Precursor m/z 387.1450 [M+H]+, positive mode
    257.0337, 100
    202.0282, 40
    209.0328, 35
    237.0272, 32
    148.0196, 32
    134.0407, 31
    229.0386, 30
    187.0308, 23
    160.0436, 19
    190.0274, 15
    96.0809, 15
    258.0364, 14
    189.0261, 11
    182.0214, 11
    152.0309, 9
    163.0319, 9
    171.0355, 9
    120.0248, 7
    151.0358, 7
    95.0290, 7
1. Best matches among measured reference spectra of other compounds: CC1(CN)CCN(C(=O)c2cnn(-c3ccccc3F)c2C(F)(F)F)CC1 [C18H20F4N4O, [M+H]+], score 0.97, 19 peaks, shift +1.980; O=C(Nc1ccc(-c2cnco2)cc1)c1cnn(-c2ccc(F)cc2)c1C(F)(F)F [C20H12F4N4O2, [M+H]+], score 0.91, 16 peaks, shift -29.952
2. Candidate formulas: C14H28ClN2O6P (+1.0 ppm), C17H18F4N4O2 (+2.9 ppm), C19H28Cl2N2S (+7.0 ppm), C18H30Cl2F2S (-9.3 ppm); 129 CHNOPSFCl formulas within 10 ppm
3. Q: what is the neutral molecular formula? C17H18F4N4O2
4. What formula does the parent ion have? C17H19F4N4O2+
5. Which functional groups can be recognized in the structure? amide, alcohol, primary amine, benzene ring, piperidine, pyrazole, trifluoromethyl
6. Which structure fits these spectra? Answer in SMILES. NCC1(O)CCN(C(=O)c2cnn(-c3ccccc3F)c2C(F)(F)F)CC1
7. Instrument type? Bruker timsTOF Pro 2
8. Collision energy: 60 eV
9. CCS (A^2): 181.5
